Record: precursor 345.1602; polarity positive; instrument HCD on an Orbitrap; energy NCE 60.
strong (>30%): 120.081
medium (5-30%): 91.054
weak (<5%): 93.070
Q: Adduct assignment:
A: [M+H]+
Q: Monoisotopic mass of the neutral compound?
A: 344.1525
Q: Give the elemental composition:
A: C22H20N2O2
Q: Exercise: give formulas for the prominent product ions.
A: 120.081 C8H10N+, 91.054 C7H7+
Q: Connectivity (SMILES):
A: Cc1ccccc1N1CC(C(=O)Nc2ccc3ccccc3c2)CC1=O
